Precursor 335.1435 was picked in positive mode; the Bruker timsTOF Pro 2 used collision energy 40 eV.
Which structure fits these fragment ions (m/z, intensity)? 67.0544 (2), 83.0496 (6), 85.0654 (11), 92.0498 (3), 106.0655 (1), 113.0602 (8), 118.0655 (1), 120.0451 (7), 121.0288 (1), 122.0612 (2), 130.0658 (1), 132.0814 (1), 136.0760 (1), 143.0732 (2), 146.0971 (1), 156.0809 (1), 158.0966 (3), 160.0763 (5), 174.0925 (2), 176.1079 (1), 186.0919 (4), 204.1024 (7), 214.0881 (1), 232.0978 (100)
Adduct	[M+H]+
Formula	C17H22N2O3S
Name	N-[3-(thiomorpholine-4-carbonyl)phenyl]oxane-4-carboxamide
Smiles	O1CCC(C(=O)Nc2cccc(C(=O)N3CCSCC3)c2)CC1
